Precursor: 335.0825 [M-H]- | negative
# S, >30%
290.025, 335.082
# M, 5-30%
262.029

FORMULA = C14H16N4O4S
SMILES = COC(=O)c1cc(C)nc2nc(SCC(=O)N(C)C)[nH]c(=O)c12
NAME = methyl 2-{[(dimethylcarbamoyl)methyl]sulfanyl}-7-methyl-4-oxo-3H,4H-pyrido[2,3-d]pyrimidine-5-carboxylate
INSTRUMENT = Bruker timsTOF Pro 2
COLLISION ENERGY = 20 eV
CCS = 180.7
